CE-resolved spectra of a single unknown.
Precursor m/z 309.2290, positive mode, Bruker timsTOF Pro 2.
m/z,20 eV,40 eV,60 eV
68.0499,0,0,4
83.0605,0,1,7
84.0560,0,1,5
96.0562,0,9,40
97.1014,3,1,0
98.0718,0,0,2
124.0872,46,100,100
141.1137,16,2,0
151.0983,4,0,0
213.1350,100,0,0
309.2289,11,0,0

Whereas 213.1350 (C9H17N4O2+) is the most intense fragment under gentle conditions, 124.0872 (C6H10N3+) prevails under harsh ones.
adduct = [M+H]+
fragments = 213.1350 C9H17N4O2+, 141.1137 C6H13N4+, 124.0872 C6H10N3+, 96.0562 C4H6N3+
formula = C16H28N4O2
smiles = O(C1CCCCCC1)C(C)C(=O)NC(CC)c1nc(C)n[nH]1
